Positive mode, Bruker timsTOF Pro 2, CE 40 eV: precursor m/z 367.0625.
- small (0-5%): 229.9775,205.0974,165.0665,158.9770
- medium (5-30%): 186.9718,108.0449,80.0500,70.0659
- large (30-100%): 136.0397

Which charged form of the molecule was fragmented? [M+H]+
Assigned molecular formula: C17H16Cl2N2O3
Molecular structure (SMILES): O=C(c1cc(C2CC2)no1)N1CCC(Oc2ccc(Cl)c(Cl)c2)C1
